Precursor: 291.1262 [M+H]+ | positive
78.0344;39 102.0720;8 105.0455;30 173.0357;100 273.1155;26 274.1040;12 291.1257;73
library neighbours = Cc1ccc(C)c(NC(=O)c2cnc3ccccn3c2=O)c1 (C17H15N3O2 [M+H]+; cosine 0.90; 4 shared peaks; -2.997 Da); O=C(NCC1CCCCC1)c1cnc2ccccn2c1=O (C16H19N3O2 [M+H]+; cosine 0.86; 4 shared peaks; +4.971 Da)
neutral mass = 290.1179
formula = C14H15FN4O2
fragments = 273.1155 C14H14FN4O+, 173.0357 C9H5N2O2+, 102.0720 C5H9FN+
neutral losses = H2O (water) to 273.1155
smiles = O=C(NCC1CC(F)CN1)c1cnc2ccccn2c1=O
name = N-{[(2S,4S)-4-fluoropyrrolidin-2-yl]methyl}-4-oxo-4H-pyrido[1,2-a]pyrimidine-3-carboxamide
instrument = Bruker timsTOF Pro 2
collision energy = 20/40/60 eV combined
